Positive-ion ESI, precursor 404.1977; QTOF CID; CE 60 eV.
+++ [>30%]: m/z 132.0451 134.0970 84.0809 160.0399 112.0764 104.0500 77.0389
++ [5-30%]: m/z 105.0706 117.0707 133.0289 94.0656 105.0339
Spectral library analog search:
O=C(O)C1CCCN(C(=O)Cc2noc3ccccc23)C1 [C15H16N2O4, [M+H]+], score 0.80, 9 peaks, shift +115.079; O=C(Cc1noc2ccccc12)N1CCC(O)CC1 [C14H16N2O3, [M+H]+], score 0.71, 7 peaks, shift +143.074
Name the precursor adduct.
[M+H]+
Candidate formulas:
C13H28ClF2N7O3 (-1.5 ppm), C24H25N3O3 (+2.1 ppm), C14H23F2N9O3 (+3.1 ppm), C16H36Cl2N3O2P (-4.5 ppm), C17H30FN5OS2 (+7.1 ppm); 96 CHNOPSFCl formulas within 10 ppm
Which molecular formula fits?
C24H25N3O3
Peak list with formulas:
134.0970 C9H12N+; 132.0451 C8H6NO+; 84.0809 C5H10N+
Do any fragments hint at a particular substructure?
84.0809 = tetrahydropyridinium (piperidine type), 77.0389 = phenyl
Can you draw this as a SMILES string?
O=C(Cc1noc2ccccc12)N1CCC(C(=O)N2CCc3ccccc3C2)CC1
